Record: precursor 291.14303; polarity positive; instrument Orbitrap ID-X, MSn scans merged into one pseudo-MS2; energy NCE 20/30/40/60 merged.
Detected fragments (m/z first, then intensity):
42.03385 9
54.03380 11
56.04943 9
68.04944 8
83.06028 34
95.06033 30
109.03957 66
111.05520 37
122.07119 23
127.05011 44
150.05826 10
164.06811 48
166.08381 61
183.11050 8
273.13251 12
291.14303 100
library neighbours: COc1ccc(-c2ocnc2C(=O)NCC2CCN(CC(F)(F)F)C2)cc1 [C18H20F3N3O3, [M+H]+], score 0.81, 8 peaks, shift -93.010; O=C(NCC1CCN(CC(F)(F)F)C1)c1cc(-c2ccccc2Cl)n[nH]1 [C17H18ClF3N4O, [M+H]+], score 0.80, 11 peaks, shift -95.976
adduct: [M+H]+
candidate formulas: C12H17F3N4O (+1.1 ppm), C10H14N10O (+1.9 ppm), C13H22O7 (-2.8 ppm), C9H19ClN8O (-4.4 ppm); 11 CHNOPSFCl formulas within 5 ppm
formula: C12H17F3N4O
fragments: 166.08381 C7H11F3N+, 164.06811 C7H9F3N+, 111.05520 C5H7N2O+, 109.03957 C5H5N2O+, 83.06028 C4H7N2+
name: 3-methyl-N-{[1-(2,2,2-trifluoroethyl)pyrrolidin-3-yl]methyl}-1H-pyrazole-5-carboxamide
smiles: C1C(CNC(=O)c2cc(C)[nH]n2)CCN1CC(F)(F)F
